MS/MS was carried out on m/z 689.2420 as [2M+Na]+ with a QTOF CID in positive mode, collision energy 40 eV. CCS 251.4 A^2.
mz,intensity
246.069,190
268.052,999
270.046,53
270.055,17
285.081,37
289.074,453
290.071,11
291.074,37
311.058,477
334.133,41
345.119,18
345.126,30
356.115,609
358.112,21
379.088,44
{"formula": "C15H19N5O2S", "precursor_ion": "C30H38N10NaO4S2+", "smiles": "CCNC(=O)NC(=O)CSc1nnc(-c2ccccc2)n1CC"}
